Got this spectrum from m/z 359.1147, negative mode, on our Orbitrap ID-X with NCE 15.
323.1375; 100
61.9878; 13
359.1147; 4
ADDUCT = [M+Cl]-
FORMULA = C15H16N8O
FRAGMENTS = 323.1375 C15H15N8O-
RDBE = 12
SMILES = O=C(Cn1nnc(-c2ccccc2)n1)NC1CCc2ncnn2C1
